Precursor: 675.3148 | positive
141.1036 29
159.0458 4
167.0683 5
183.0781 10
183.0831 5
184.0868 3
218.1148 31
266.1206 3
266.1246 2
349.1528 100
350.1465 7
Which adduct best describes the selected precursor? [2M+Na]+
Write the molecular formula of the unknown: C19H22N2O3
Formula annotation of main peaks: 349.1528 C19H22N2NaO3+; 218.1148 C11H17NNaO2+; 183.0781 C11H12NaO+; 159.0458 C10H7O2+; 141.1036 C7H13N2O+
In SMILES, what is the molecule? O=C(CC1CNCCO1)NCc1ccccc1Oc1ccccc1
MS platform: Bruker timsTOF Pro 2
Collision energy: 60 eV
CCS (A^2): 261.8
